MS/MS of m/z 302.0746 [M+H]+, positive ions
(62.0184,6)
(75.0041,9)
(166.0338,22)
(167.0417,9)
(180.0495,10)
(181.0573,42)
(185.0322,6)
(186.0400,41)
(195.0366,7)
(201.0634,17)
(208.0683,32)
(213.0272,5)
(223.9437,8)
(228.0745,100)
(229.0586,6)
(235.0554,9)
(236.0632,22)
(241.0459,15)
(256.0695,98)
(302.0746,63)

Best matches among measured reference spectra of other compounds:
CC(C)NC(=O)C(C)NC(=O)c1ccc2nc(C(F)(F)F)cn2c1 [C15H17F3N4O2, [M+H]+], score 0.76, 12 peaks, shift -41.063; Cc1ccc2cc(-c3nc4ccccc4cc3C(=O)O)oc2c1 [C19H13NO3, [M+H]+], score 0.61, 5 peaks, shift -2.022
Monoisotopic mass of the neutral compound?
301.0674
Which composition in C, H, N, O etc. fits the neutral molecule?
C12H10F3N3O3
Functional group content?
carboxylic acid; amide; pyridine; imidazole; trifluoromethyl
Deduced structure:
CC(NC(=O)c1ccn2cc(C(F)(F)F)nc2c1)C(=O)O
MS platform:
Orbitrap ID-X, MSn scans merged into one pseudo-MS2
Energy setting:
merged NCE 20/40/45/60
